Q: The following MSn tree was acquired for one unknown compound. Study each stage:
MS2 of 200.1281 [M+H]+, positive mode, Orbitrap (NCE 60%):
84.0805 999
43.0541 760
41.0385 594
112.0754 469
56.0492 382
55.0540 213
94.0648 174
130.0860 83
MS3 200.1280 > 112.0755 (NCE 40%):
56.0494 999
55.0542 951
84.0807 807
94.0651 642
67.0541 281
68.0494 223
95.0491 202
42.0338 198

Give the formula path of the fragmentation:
C10H18NO3+ -(C4H8O2)-> C6H10NO+
- What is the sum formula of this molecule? C10H17NO3
- Annotated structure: CC(C)C(=O)N1CCC(C(=O)O)CC1
